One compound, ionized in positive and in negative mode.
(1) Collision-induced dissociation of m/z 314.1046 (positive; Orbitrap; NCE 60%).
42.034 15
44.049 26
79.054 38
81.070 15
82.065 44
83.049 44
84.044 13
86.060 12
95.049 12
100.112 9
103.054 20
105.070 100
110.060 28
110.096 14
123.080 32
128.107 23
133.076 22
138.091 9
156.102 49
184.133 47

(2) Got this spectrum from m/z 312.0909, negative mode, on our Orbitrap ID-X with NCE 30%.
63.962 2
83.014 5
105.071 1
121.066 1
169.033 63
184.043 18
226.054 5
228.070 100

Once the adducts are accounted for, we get 313.0973 from 314.1046 as [M+H]+, 313.0982 from 312.0909 as [M-H]-.
Question: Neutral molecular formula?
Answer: C14H19NO5S
Question: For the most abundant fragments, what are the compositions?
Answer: from the [M+H]+ precursor, 110.060 C6H8NO+, 105.070 C8H9+, 83.049 C5H7O+, 82.065 C5H8N+, 79.054 C6H7+
Question: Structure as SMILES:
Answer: c1cc(S(=O)(=O)N2CCOC(CC(=O)O)C2)cc(C)c1C
